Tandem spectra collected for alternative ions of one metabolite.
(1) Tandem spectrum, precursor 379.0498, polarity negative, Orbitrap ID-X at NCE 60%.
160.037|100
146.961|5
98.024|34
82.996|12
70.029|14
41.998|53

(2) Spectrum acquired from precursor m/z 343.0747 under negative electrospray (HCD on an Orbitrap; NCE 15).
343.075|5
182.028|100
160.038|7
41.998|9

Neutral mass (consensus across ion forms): 344.0804 from 379.0498 as [M+Cl]-, 344.0820 from 343.0747 as [M-H]-
- What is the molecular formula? C15H15F3N2O2S
- Which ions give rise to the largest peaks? from the [M-H]- precursor, 182.028 C8H8NO2S-, 160.038 C7H5F3N-, 41.998 CNO-
- Structure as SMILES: CC(O)(CNC(=O)Nc1cccc(C(F)(F)F)c1)c1cccs1
